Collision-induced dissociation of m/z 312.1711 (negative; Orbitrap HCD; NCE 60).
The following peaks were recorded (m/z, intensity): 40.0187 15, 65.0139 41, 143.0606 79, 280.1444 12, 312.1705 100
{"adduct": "[M-H]-", "formula": "C18H23N3O2", "neutral_losses": "CH4O (methanol) to 280.1444", "smiles": "COCCC1CCN(C(=O)c2cc(-c3ccccc3)n[nH]2)CC1", "name": "4-(2-METHOXYETHYL)-1-(3-PHENYL-1H-PYRAZOLE-5-CARBONYL)PIPERIDINE"}
